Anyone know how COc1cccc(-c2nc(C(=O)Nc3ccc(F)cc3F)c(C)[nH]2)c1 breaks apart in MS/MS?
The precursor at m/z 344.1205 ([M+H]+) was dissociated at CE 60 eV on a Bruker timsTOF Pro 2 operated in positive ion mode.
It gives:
m/z 77.0390 I 14 C6H5+
m/z 107.0495 I 10 C7H7O+
m/z 117.0577 I 25
m/z 119.0493 I 21
m/z 133.0652 I 25
m/z 134.0606 I 49
m/z 143.0601 I 10 C9H7N2+
m/z 144.0685 I 32 C9H8N2+
m/z 145.0525 I 11
m/z 146.0604 I 28
m/z 160.0763 I 100
m/z 172.0642 I 35
m/z 174.0555 I 42
m/z 200.0586 I 28 C11H8N2O2+
m/z 215.0818 I 24 C12H11N2O2+
m/z 283.0914 I 6
